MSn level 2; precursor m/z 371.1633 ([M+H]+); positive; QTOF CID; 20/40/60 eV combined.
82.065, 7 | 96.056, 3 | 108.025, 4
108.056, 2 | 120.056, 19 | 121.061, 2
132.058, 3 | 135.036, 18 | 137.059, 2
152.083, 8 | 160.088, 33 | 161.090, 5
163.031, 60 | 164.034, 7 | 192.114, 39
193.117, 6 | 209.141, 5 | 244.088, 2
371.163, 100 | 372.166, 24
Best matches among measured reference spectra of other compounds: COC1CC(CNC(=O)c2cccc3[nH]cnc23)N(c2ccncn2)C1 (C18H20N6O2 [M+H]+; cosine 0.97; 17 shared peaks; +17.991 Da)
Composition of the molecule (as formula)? C18H19FN6O2
Calculated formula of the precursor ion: C18H20FN6O2+
Compound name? 6-fluoro-N-{[(2S,4S)-4-methoxy-1-(pyrimidin-4-yl)pyrrolidin-2-yl]methyl}-1H-1,3-benzodiazole-4-carboxamide
Connectivity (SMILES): COC1CC(CNC(=O)c2cc(F)cc3[nH]cnc23)N(c2ccncn2)C1
